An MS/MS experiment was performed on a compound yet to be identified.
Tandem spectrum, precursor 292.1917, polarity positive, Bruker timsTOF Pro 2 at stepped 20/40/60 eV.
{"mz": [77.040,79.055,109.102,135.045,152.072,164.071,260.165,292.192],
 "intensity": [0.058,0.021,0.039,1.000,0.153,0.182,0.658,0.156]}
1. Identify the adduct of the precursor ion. [M+H]+
2. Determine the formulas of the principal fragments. 260.165 C16H22NO2+; 164.071 C9H10NO2+; 152.072 C8H10NO2+; 135.045 C8H7O2+; 77.040 C6H5+
3. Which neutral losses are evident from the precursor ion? CH4O (methanol) to 260.165
4. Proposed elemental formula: C17H25NO3
5. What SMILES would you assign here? COC1CCC(C)(CNC(=O)c2occ3c2CCC3)CC1
